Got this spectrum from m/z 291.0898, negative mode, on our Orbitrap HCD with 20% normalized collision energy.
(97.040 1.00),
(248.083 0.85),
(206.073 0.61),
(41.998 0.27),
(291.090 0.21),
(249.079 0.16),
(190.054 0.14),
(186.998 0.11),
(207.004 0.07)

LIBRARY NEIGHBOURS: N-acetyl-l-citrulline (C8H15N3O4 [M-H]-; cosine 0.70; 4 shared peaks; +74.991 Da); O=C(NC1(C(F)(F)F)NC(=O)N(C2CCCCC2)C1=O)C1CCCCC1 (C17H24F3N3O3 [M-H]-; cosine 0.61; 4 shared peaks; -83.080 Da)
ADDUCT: [M-H]-
NEUTRAL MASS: 292.0972
FORMULA: C13H13FN4O3
SMILES: Cc1cc(NC(=O)CNc2ccc(F)c(C(N)=O)c2)no1
